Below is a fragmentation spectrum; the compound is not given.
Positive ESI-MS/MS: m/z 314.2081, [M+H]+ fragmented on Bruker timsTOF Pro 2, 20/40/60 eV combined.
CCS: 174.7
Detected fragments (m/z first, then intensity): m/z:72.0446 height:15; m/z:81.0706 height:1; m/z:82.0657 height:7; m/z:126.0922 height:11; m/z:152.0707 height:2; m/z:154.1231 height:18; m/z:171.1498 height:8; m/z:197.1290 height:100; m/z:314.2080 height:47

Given [M+H]+, one obtains M = 314.2081 - 1.0073 = 313.2008 Da.
Considering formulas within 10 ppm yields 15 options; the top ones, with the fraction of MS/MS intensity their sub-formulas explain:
C15H27N3O4 +2.1 ppm, 100%
C9H28N7O3P +5.4 ppm, 76%
C13H24FN7O -5.8 ppm, 37%
C10H25F2N7O2 -9.4 ppm, 14%
C13H26F3N3O2 +9.9 ppm, 14%
Of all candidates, C15H27N3O4 explains the product ions best (+2.1 ppm, RDBE 4).
Can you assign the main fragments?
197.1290 C10H17N2O2+, loss of C5H11NO2
171.1498 C9H19N2O+, loss of C6H9NO3
154.1231 C9H16NO+, loss of C6H12N2O3
126.0922 C7H12NO+, loss of C8H16N2O3
82.0657 C5H8N+, loss of C10H20N2O4
72.0446 C3H6NO+, loss of C12H22N2O3
Identified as 4-[(dimethylcarbamoyl)methyl]-N-[(1,4-dioxan-2-yl)methyl]piperidine-1-carboxamide (C15H27N3O4); SMILES: CN(C)C(=O)CC1CCN(C(=O)NCC2COCCO2)CC1
